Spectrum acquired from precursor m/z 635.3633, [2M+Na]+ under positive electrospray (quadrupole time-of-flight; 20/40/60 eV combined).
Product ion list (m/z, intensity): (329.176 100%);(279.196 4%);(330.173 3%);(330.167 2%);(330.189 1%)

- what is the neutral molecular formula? C16H23FN4O
- Precursor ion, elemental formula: C32H46F2N8NaO2+
